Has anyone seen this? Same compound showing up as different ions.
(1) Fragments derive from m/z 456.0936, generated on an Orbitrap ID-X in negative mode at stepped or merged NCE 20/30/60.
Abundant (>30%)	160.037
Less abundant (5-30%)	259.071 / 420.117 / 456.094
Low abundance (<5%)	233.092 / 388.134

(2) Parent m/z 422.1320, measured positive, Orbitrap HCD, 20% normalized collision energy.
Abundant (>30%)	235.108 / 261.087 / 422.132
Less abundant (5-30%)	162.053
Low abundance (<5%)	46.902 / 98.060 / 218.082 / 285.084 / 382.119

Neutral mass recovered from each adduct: 421.1242 from 456.0936 as [M+Cl]-, 421.1247 from 422.1320 as [M+H]+.
formula: C20H18F3N3O4
fragments: from the [M+H]+ precursor, 382.119 C20H17FN3O4+, 261.087 C13H13N2O4+, 235.108 C12H15N2O3+, 162.053 C7H7F3N+
smiles: O=C(NCC1CC(=O)N(c2ccc3c(c2)OCO3)C1)Nc1cccc(C(F)(F)F)c1
